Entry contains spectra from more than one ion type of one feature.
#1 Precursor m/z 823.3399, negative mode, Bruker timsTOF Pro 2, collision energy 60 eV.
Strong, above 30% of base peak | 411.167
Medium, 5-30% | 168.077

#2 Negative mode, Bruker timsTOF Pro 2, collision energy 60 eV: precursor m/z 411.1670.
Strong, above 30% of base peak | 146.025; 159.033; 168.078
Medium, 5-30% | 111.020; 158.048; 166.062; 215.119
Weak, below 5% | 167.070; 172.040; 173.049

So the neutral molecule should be 412.1736 from 823.3399 as [2M-H]-, 412.1743 from 411.1670 as [M-H]-.
Which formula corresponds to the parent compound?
C21H24N4O5
Peak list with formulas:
from the [M-H]- precursor, 215.119 C13H15N2O-; 168.078 C7H10N3O2-; 166.062 C7H8N3O2-; 146.025 C8H4NO2-; 111.020 C4H3N2O2-
Resolved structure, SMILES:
CC(C)CC(C(=O)N1CCC2(CC1)NC(=O)NC2=O)N1C(=O)c2ccccc2C1=O
Compound:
8-[2-(1,3-dioxo-2,3-dihydro-1H-isoindol-2-yl)-4-methylpentanoyl]-1,3,8-triazaspiro[4.5]decane-2,4-dione
